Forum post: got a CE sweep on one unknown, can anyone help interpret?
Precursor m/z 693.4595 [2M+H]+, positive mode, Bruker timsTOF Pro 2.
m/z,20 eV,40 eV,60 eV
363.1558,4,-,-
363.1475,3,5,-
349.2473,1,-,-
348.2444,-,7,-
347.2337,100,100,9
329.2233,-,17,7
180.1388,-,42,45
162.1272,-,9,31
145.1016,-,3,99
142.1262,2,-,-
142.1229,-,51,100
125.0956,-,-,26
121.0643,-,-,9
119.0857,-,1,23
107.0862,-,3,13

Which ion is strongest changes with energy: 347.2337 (C20H31N2O3+) at the low end, 142.1229 (C8H16NO+) at the high end.
Q: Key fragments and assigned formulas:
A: 347.2337 C20H31N2O3+, 329.2233 C20H29N2O2+, 180.1388 C11H18NO+, 162.1272 C11H16N+, 145.1016 C11H13+, 142.1229 C8H16NO+, 125.0956 C8H13O+, 119.0857 C9H11+
Q: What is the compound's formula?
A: C20H30N2O3
Q: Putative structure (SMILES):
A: CC(O)CC(CNC(=O)NC1CCCC2OCCC12)c1ccccc1
Q: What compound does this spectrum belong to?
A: 1-(4-hydroxy-2-phenylpentyl)-3-(octahydro-1-benzofuran-4-yl)urea
